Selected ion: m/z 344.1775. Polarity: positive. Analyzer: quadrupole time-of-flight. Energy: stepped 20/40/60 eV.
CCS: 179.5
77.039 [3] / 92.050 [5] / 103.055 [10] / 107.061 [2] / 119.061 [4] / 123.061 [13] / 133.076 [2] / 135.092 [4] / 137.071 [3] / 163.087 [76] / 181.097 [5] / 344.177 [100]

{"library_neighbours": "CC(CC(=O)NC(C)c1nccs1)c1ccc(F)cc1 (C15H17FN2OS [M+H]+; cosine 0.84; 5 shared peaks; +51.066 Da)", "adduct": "[M+H]+", "formula": "C19H22FN3O2", "precursor_ion": "C19H23FN3O2+", "smiles": "CN(CCc1ccc(F)cc1)C(=O)c1cc(N2CCOCC2)ccn1"}
